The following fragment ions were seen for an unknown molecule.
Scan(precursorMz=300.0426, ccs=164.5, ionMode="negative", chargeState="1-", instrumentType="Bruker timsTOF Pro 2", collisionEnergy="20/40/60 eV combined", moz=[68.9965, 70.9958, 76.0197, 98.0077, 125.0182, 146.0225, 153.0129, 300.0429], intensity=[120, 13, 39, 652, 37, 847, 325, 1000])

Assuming [M-H]-, what neutral mass results? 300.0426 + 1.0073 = 301.0499 Da.
formula_candidates=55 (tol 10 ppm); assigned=C12H10F3N3OS; error=+0.7 ppm; rdbe=8
Fragment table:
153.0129 C6H5N2OS-, loss of C6H4F3N
146.0225 C6H3F3N-, loss of C6H6N2OS
125.0182 C5H5N2S-, loss of C7H4F3NO
76.0197 C5H2N-, loss of C7H7F3N2OS
68.9965 CF3-, loss of C11H9N3OS
Q: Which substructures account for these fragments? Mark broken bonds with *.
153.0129 *C(=O)NCc1nc(C)cs1
146.0225 *c1ccc(C(F)(F)F)nc1
125.0182 *NCc1nc(C)cs1
76.0197 *c1ccc(*)nc1
Verdict: N-[(4-methyl-1,3-thiazol-2-yl)methyl]-6-(trifluoromethyl)pyridine-3-carboxamide, formula C12H10F3N3OS, SMILES FC(F)(F)c1ccc(C(=O)NCc2nc(C)cs2)cn1.
